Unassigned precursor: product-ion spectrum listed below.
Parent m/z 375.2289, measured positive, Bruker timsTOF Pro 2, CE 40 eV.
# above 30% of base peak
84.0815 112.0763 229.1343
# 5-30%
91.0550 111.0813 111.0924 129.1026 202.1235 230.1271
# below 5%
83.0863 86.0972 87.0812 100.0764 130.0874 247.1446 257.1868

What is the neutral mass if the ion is [M+H]+? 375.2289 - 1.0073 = 374.2216 Da.
Considering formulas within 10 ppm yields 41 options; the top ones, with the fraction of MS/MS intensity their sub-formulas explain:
C18H31FN2O5 -0.2 ppm, 70%
C21H30N2O4 +2.8 ppm, 100%
C19H27FN6O -3.8 ppm, 93%
C15H31N6O3P +5.6 ppm, 95%
best_formula=C21H30N2O4 ppm_error=+2.8 rdbe=8
Top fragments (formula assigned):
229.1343 C14H17N2O+, loss of C7H14O3
202.1235 C13H16NO+, loss of C8H15NO3
129.1026 C6H13N2O+, loss of C15H18O3
112.0763 C6H10NO+, loss of C15H21NO3
111.0924 C6H11N2+, loss of C15H20O4
91.0550 C7H7+, loss of C14H24N2O4; benzyl/tropylium
84.0815 C5H10N+, loss of C16H21NO4; tetrahydropyridinium (piperidine type)
Possible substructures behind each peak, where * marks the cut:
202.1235 *C1CCCN(C(=O)Cc2ccccc2)C1
129.1026 *NC(=O)C1CCCN(*)C1
91.0550 *Cc1ccccc1
Assigned: 3-ethyl-3-{[1-(2-phenylacetyl)piperidin-3-yl]formamido}pentanoic acid / C21H30N2O4 / CCC(CC)(CC(=O)O)NC(=O)C1CCCN(C(=O)Cc2ccccc2)C1
